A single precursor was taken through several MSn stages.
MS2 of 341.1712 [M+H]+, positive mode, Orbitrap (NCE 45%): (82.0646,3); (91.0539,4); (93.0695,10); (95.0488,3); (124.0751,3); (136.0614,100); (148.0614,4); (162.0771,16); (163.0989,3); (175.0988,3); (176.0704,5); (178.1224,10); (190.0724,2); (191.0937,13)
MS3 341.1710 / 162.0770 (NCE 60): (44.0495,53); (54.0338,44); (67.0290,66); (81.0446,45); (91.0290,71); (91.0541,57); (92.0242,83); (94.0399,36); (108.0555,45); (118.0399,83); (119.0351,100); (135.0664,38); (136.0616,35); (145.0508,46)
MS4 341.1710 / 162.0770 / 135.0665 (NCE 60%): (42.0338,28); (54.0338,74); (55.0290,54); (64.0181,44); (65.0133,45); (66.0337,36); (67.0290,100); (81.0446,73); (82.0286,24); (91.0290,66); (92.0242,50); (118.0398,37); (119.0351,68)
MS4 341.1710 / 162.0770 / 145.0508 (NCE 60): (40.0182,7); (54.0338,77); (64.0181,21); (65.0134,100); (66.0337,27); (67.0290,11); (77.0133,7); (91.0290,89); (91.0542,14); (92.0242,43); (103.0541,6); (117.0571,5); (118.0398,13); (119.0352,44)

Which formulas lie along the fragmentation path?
C17H21N6O2+, minus C10H13NO2 gives C7H8N5+, minus CHN gives C6H7N4+
C17H21N6O2+, minus C10H13NO2 gives C7H8N5+, minus H3N gives C7H5N4+
FORMULA	C17H20N6O2
SMILES	c1cc(C)c(OC)c(C)c1NC(=O)C(C)n1cnc2c(N)ncnc21
